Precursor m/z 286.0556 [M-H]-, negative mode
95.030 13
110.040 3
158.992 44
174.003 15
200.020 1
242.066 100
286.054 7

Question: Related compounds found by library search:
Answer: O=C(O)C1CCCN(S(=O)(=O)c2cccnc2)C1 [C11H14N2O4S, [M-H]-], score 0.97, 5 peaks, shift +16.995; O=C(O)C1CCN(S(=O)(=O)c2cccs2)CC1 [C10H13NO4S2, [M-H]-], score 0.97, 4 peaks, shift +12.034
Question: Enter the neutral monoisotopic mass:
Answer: 287.0628
Question: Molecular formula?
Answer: C12H14FNO4S
Question: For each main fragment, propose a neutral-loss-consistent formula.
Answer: 242.066 C11H13FNO2S-, 174.003 C6H5FNO2S-, 158.992 C6H4FO2S-, 95.030 C6H4F-
Question: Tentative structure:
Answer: O=C(O)C1CCCN(S(=O)(=O)c2ccc(F)cc2)C1
Question: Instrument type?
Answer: Bruker timsTOF Pro 2
Question: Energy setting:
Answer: 20/40/60 eV combined
Question: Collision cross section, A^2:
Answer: 168.4
